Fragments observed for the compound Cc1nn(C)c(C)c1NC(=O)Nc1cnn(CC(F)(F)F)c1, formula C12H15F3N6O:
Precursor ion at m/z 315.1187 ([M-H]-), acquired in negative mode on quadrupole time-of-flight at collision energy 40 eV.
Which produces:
+++ [above 30% of base peak]:
81.034, 94.041 [C4H4N3-], 97.021, 122.015 [C5HFN3-], 123.000, 143.006, 170.017 [C6H2F2N3O-]
++ [5-30%]:
67.031 [C3H3N2-], 76.020 [C5H2N-], 104.026 [C5H2N3-], 107.016, 117.026, 122.022, 124.031 [C5H3FN3-], 135.015, 150.010 [C6HFN3O-], 150.068 [C7H8N3O-], 163.011, 164.044 [C5H5F3N3-]
+ [below 5%]:
144.036 [C5H4F2N3-]
CCS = 187.3
